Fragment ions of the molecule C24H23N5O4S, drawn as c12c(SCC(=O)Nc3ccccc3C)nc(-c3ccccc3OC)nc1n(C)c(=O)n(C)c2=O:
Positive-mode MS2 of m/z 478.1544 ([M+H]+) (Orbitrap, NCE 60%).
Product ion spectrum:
5-30%: [329.0704 [C15H13N4O3S+]	327.0547 [C15H11N4O3S+]	297.0981 [C15H13N4O3+]	295.0830 [C15H11N4O3+]	272.0489	271.0407	266.0797	259.0532	243.0455	209.0584	181.0634	153.0118	150.0549	107.0239	69.0447]
above 30% of base peak: [343.0858 [C16H15N4O3S+]	328.0625	312.0836	300.0678	286.0646]
